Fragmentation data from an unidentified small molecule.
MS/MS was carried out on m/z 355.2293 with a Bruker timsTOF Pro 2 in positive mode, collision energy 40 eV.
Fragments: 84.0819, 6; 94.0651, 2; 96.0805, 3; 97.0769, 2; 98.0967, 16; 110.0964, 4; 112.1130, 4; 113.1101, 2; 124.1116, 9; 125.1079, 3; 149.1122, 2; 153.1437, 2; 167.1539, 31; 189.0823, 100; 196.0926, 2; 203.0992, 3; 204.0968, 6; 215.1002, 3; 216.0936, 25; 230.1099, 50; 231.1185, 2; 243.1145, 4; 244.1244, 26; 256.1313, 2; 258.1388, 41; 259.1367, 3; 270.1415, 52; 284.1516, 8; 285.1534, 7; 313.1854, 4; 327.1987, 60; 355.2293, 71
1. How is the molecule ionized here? [M+H]+
2. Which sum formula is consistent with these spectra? C21H27FN4
3. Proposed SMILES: CC1CN(c2ccnc(Cc3ccc(F)cc3)n2)CCN(C2CCC2)C1
